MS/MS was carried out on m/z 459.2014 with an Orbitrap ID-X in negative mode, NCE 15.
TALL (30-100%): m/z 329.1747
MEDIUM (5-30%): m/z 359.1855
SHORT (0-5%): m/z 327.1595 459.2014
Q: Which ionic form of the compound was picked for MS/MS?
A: [M-H]-
Q: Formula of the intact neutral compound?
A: C25H32O8
Q: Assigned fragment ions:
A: 359.1855 C21H27O5-; 329.1747 C20H25O4-
Q: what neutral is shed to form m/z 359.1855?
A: C4H4O3
Q: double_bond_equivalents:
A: 10
Q: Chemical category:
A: Lipids and lipid-like molecules > Steroids and steroid derivatives > Pregnane steroids
Q: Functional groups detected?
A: carboxylic acid; ester; ketone; alcohol; steroid-type tetracycle
Q: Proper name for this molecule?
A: Prednisolone hemisuccinate
Q: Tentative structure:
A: CC12C=CC(=O)C=C1CCC1C2C(O)CC2(C)C1CCC2(O)C(=O)COC(=O)CCC(=O)O
